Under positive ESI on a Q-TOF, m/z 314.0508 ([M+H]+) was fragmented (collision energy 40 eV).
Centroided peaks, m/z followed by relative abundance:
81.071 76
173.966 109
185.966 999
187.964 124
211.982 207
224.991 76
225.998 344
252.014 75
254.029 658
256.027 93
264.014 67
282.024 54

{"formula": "C12H16BrN3O2", "rdbe": "6", "smiles": "COC(=O)C1CCN(c2ncc(Br)cn2)CC1C"}
